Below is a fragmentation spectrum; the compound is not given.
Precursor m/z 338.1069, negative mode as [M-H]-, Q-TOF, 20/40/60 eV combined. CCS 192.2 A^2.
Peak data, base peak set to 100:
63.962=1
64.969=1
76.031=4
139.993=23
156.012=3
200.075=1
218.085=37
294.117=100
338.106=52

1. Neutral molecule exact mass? 339.1140
2. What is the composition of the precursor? C16H20NO5S-
3. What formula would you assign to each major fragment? 294.117 C15H20NO3S-, 218.085 C9H16NO3S-, 139.993 C6H4O2S-
4. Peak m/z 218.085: C9H16NO3S-
5. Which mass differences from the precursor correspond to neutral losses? CO2 (carbon dioxide) to 294.117
6. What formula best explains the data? C16H21NO5S
7. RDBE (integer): 7
8. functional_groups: carboxylic acid, sulfonamide, benzene ring
9. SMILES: O=C(O)c1ccc(S(=O)(=O)NC(C2CC2)C2CCCCO2)cc1
10. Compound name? 4-{[cyclopropyl(oxan-2-yl)methyl]sulfamoyl}benzoic acid
